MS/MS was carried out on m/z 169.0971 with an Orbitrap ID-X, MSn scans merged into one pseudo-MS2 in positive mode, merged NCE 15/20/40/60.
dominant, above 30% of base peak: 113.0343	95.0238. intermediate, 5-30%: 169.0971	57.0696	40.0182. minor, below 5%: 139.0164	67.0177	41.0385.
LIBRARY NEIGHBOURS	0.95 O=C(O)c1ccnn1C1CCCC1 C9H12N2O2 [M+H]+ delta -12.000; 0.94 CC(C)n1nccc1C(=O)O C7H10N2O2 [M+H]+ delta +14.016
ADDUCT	[M+H]+
NEUTRAL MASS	168.0899
CANDIDATE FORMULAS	C8H12N2O2 (-0.3 ppm)
FORMULA	C8H12N2O2
FRAGMENTS	113.0343 C4H5N2O2+, 95.0238 C4H3N2O+, 57.0696 C4H9+, 41.0385 C3H5+
NAME	1-ISOBUTYL-1H-PYRAZOLE-5-CARBOXYLIC ACID
SMILES	CC(C)Cn1nccc1C(=O)O
